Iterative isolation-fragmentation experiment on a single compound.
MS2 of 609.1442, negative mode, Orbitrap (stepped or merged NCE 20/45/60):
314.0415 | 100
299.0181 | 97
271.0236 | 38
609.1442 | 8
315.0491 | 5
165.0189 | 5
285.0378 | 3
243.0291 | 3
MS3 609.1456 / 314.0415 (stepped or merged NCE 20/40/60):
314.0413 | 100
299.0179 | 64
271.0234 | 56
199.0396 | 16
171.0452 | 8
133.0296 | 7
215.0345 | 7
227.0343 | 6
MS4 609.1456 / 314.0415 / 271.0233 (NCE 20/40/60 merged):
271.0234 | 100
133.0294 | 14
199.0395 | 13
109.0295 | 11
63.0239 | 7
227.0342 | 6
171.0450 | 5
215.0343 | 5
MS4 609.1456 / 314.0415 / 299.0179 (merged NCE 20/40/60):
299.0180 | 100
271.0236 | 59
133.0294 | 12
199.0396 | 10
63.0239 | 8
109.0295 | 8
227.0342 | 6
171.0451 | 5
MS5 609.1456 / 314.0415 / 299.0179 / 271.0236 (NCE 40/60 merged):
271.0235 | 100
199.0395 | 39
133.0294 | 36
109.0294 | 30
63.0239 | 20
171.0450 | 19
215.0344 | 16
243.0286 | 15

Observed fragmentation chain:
C27H29O16-, minus C11H19O9 gives C16H10O7-, minus C2H3O gives C14H7O6-
C27H29O16-, minus C11H19O9 gives C16H10O7-, minus CH3 gives C15H7O7-, minus CO gives C14H7O6-
1. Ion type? [M-H]-
2. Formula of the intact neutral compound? C27H30O16
3. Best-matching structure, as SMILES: COc1cc(O)c2c(=O)c(OC3OC(CO)C(O)C(O)C3OC3OCC(O)C(O)C3O)c(-c3ccc(O)c(O)c3)oc2c1
